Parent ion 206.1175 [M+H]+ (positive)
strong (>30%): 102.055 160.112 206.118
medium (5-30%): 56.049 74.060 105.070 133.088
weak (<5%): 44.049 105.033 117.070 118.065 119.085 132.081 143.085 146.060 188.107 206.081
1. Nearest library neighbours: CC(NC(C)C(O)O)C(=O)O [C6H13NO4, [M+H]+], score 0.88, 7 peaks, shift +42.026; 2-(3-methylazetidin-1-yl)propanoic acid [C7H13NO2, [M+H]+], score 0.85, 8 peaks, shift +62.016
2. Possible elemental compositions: C12H15NO2 (-0.3 ppm), C5H15N7S (-3.6 ppm), C7H16ClN5 (+3.9 ppm)
3. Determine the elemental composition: C12H15NO2
4. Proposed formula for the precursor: C12H16NO2+
5. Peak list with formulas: 160.112 C11H14N+, 133.088 C9H11N+, 102.055 C4H8NO2+, 74.060 C3H8NO+, 56.049 C3H6N+
6. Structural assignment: c1cccc2c1CCN(C(C)C(=O)O)C2
7. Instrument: Orbitrap ID-X
8. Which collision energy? NCE 30%
